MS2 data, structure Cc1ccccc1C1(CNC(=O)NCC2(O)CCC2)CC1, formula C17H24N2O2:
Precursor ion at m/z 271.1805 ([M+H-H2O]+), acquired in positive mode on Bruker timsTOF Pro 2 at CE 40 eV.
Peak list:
S [30-100%] | 84.0807 [C5H10N+] 105.0698 [C8H9+] 115.0543 [C9H7+] 117.0702 [C9H9+]
M [5-30%] | 67.0543 [C5H7+] 91.0542 [C7H7+] 128.0620 [C10H8+] 129.0706 [C10H9+] 130.0775 [C10H10+] 143.0852 [C11H11+] 145.1017 [C11H13+] 162.1274 [C11H16N+]
CCS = 161.1
